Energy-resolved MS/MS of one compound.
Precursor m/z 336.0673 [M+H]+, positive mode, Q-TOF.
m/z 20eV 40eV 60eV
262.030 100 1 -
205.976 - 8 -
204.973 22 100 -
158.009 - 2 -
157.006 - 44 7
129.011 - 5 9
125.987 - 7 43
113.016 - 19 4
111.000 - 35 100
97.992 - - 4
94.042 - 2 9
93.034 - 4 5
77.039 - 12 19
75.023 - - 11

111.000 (C6H4Cl+) becomes the base peak at high energy, while 262.030 (C10H13ClNO3S+) holds that role at low energy.
formula: C13H18ClNO5S
smiles: CCN(CC(C)C(=O)O)S(=O)(=O)c1ccc(Cl)cc1OC
